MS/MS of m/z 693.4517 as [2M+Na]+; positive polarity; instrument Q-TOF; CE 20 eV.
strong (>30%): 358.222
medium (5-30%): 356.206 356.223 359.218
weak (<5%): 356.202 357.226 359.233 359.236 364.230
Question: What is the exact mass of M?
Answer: 335.2321
Question: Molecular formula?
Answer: C17H29N5O2
Question: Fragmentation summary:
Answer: 358.222 C17H29N5NaO2+
Question: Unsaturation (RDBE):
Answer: 6
